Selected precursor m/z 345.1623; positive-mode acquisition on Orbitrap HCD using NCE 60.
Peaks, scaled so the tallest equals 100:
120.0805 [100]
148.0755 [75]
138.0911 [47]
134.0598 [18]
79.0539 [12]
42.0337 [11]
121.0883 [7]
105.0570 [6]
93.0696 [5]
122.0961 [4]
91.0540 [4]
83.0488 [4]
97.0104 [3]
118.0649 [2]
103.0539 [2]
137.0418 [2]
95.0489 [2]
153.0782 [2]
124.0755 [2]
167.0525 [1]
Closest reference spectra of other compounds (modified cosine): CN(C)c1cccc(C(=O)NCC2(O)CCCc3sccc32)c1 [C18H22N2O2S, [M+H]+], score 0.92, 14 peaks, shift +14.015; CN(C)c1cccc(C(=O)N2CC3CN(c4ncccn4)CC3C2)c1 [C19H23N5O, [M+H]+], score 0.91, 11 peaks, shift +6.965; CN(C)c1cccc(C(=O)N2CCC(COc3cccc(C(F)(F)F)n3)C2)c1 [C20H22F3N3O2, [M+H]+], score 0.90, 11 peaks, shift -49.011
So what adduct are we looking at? [M+H]+
Formulas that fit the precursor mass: C18H26ClFO3 (-1.2 ppm), C19H24N2O2S (-2.4 ppm), C14H27F2O5P (-4.0 ppm); 32 CHNOPSFCl formulas within 5 ppm
So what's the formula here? C19H24N2O2S
Output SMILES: CN(C)c1cccc(C(=O)NCC2(c3ccsc3)CCOCC2)c1
